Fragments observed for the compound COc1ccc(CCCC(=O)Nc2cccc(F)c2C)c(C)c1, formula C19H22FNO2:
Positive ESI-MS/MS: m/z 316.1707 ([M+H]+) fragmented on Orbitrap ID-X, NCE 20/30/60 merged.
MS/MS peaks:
# LARGE, > 30 %
124.0558 [C7H7FN+],152.0508 [C8H7FNO+],191.1066 [C12H15O2+],194.0976 [C11H13FNO+]
# MEDIUM, 5–30 %
109.0449 [C7H6F+],126.0714 [C7H9FN+],135.0805 [C9H11O+],149.0963 [C10H13O+],158.0728 [C11H10O+],173.0963 [C12H13O+]
# SMALL, ≤ 5 %
91.0543 [C7H7+],105.0699 [C8H9+],111.0480 [C6H6FN+],119.0857 [C9H11+],163.1118 [C11H15O+],316.1707 [C19H23FNO2+]
